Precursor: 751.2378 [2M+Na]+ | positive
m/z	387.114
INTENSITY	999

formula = C18H18F2N2O4
instrument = Bruker timsTOF Pro 2
collision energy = 20/40/60 eV combined
ccs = 244.9
